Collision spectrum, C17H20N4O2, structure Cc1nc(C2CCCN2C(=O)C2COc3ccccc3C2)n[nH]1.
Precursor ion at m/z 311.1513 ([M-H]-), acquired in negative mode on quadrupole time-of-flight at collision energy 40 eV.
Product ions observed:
**dominant, >30%** 122.0724 [C6H8N3-], 133.0662 [C9H9O-], 151.0983 [C7H11N4-]
**intermediate, 5-30%** 82.0403 [C3H4N3-], 149.0813 [C7H9N4-], 158.0606 [C10H8NO-], 176.0718 [C10H10NO2-]
**minor, <5%** 95.0488 [C6H7O-], 107.0520 [C7H7O-], 123.0693 [C5H7N4-]
